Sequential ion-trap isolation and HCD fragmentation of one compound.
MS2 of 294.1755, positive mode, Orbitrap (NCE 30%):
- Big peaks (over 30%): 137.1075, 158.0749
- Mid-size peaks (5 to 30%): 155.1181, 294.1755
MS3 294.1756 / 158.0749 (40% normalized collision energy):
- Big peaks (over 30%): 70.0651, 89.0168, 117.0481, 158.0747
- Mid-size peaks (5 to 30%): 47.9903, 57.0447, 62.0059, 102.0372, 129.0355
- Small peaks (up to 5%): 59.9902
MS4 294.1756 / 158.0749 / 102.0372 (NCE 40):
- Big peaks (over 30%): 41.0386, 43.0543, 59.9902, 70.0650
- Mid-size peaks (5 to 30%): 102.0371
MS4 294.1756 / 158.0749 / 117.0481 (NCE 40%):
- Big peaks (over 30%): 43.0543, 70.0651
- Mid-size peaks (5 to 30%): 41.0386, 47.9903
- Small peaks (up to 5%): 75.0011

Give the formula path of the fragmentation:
C14H24N5S+, minus C8H12N2 gives C6H12N3S+, minus C2H4N2 gives C4H8NS+
C14H24N5S+, minus C8H12N2 gives C6H12N3S+, minus C2H3N gives C4H9N2S+
{"adduct": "[M+H]+", "formula": "C14H23N5S", "smiles": "CCCc1nsc(N(C)Cc2cc(C(C)(C)C)n[nH]2)n1"}
